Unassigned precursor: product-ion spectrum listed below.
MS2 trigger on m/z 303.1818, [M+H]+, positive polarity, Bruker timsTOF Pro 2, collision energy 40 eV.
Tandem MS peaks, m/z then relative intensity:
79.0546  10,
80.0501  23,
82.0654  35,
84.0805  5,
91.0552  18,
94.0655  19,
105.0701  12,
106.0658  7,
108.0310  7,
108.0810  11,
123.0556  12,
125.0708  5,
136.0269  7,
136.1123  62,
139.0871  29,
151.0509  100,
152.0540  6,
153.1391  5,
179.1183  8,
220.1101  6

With [M+H]+ as the ion type, we get M = 303.1818 - 1.0073 = 302.1745.
Only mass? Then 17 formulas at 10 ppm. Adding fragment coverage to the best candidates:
C16H22N4O2 +0.8 ppm, 96%
C9H22N10S -1.5 ppm, 86%
C13H23FN4O3 -3.0 ppm, 69%
C14H27N2O3P -4.7 ppm, 69%
Flag: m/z 136.0269 has no C9H22N10S-derived formula; C16H22N4O2 gives C6H4N2O2+.
In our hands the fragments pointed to C16H22N4O2: +0.8 ppm, RDBE 8.
Here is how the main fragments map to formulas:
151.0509 C7H7N2O2+, loss of C9H16N2
139.0871 C7H11N2O+, loss of C9H12N2O
136.1123 C9H14N+, loss of C7H9N3O2
82.0654 C5H8N+, loss of C11H15N3O2
80.0501 C5H6N+, loss of C11H17N3O2
Structural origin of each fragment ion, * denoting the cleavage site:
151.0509 *C(=O)Nc1ccc(OC)nc1
139.0871 *CN1CCC(NC(*)=O)CC1
136.1123 *C1CCN(CCC#C)CC1
Everything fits C#CCCN1CCC(NC(=O)Nc2ccc(OC)nc2)CC1, a C16H22N4O2 molecule.
Isomeric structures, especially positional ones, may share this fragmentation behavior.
